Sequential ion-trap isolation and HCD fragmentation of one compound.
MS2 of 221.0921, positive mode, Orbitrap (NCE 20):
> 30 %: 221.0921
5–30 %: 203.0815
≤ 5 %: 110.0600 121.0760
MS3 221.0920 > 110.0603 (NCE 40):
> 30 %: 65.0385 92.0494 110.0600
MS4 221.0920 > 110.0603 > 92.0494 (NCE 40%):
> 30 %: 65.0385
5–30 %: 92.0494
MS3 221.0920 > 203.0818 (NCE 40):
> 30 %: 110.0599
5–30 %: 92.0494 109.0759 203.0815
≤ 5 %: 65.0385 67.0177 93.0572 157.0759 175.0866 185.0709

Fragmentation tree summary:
C11H13N2O3+ -(C5H5NO2)-> C6H8NO+ -(H2O)-> C6H6N+
C11H13N2O3+ -(H2O)-> C11H11N2O2+
- How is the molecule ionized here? [M+H]+
- Composition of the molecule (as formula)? C11H12N2O3
- Molecular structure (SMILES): O=C(O)C1CC(=O)N(Cc2ccccn2)C1
